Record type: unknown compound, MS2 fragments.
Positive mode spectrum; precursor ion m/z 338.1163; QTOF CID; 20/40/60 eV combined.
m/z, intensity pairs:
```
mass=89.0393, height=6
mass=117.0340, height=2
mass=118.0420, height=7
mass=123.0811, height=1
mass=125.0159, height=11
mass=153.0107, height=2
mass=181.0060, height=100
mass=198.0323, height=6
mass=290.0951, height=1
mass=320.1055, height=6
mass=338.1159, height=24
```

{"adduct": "[M+H]+", "neutral_mass": "337.1081", "precursor_ion": "C17H21ClNO4+", "fragments": "198.0323 C9H9ClNO2+, 181.0060 C9H6ClO2+, 125.0159 C7H6Cl+", "formula": "C17H20ClNO4", "rdbe": "8", "smiles": "O=C(NC1CC(O)C12CCOCC2)c1cc(Cl)cc2c1OCC2"}
